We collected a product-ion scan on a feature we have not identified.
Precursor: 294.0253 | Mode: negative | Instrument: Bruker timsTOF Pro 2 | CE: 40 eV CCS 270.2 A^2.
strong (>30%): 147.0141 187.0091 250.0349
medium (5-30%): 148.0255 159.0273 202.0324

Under [M-H]-, neutral M equals 294.0253 + 1.0073 = 295.0326 Da.
formula_candidates=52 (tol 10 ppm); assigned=C13H13NO3S2; error=-3.8 ppm; rdbe=8
Peak-by-peak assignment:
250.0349 C12H12NOS2-, loss of carbon dioxide (CO2)
202.0324 C11H8NOS-, loss of C2H4O2S
187.0091 C10H5NOS-, loss of C3H7O2S
Cleavage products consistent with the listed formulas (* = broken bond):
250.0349 *c1cc2cc(NC(=O)C(C)SC)ccc2s1
202.0324 *c1cc2cc(NC(=O)C(*)C)ccc2s1
Annotation: CSC(C)C(=O)Nc1ccc2sc(C(=O)O)cc2c1, C13H13NO3S2
